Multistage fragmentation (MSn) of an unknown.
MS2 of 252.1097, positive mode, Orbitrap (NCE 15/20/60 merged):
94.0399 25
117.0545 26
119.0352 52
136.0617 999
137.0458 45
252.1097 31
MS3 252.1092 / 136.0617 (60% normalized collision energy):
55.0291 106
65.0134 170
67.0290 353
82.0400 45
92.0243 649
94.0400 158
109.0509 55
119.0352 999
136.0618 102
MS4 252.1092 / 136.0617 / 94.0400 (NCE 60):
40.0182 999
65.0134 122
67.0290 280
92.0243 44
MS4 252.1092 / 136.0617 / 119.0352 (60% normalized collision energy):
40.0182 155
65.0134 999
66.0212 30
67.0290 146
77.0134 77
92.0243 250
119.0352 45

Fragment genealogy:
C10H14N5O3+, minus C5H8O3 gives C5H6N5+, minus CH2N2 gives C4H4N3+
C10H14N5O3+, minus C5H8O3 gives C5H6N5+, minus H3N gives C5H3N4+
Adduct	[M+H]+
Formula	C10H13N5O3
Smiles	Nc1ncnc2c1ncn2C1CC(O)C(CO)O1
Name	2'-deoxyadenosine
